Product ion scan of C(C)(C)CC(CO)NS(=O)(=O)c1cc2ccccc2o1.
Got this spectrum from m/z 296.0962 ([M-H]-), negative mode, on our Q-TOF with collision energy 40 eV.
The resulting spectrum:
64.972	4	HO2S-
77.966	12	NO2S-
117.035	51	C8H5O-
119.051	14	C8H7O-
131.038	30
133.030	100
196.008	33	C8H6NO3S-
CCS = 167.1
